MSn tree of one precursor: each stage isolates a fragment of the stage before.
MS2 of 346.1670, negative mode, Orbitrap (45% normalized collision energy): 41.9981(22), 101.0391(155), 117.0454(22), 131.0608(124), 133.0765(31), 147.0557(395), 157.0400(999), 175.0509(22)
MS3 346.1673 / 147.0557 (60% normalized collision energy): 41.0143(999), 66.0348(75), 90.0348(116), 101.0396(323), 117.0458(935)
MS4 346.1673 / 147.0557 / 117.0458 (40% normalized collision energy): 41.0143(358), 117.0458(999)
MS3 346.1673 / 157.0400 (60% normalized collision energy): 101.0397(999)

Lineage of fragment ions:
C20H20N5O-, minus C12H13N3 gives C8H7N2O-, minus CH2O gives C7H5N2-
C20H20N5O-, minus C11H15N3 gives C9H5N2O-
1. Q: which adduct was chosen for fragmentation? [M-H]-
2. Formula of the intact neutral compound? C20H21N5O
3. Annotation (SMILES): O=C(Cc1[nH]nc2ccccc12)N1Cc2ncccc2N2CCCC2C1
